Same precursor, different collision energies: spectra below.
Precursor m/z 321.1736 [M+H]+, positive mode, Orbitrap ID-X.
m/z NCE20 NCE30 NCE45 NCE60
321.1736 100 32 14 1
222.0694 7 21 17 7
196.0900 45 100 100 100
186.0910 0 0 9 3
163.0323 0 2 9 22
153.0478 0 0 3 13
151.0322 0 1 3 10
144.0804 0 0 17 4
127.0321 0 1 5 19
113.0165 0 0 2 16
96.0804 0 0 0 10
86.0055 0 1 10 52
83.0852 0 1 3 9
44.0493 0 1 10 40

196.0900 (C9H14N3S+) becomes the base peak at high energy, while 321.1736 (C16H25N4OS+) holds that role at low energy.
Proposed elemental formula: C16H24N4OS
In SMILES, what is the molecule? O=C(NC1CCCCC1)N1CC2CN(c3nccs3)CC2C1
